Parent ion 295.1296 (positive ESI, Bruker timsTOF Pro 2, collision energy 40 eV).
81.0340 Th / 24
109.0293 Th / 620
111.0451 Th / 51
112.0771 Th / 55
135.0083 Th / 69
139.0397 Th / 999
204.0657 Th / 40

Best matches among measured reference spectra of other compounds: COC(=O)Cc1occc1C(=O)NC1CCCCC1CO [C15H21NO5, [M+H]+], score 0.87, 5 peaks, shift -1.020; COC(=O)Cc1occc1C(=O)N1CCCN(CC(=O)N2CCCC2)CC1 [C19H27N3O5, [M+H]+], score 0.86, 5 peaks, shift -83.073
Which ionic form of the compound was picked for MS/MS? [M+H]+
Formulas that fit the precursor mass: C13H24FO2PS (+1.6 ppm), C14H18N2O5 (+2.6 ppm), C9H18F4N2O4 (+7.0 ppm); 31 CHNOPSFCl formulas within 10 ppm
Formula: C14H18N2O5
What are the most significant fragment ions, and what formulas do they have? 139.0397 C7H7O3+, 135.0083 C7H3O3+, 112.0771 C6H10NO+, 111.0451 C6H7O2+, 109.0293 C6H5O2+
Predicted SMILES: COC(=O)Cc1occc1C(=O)NC1CCC(=O)N(C)C1
